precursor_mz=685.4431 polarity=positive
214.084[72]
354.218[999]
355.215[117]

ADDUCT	[2M+Na]+
FORMULA	C19H29N3O2
FRAGMENTS	214.084 C11H13NNaO2+
SMILES	CC(C)Oc1ccccc1CNC(=O)N1CCC(N2CCCC2)C1
INSTRUMENT	Bruker timsTOF Pro 2
COLLISION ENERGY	20 eV
CCS	259.4
